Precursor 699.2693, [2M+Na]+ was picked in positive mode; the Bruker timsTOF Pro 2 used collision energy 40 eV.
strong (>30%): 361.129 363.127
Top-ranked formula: C17H23ClN2O3
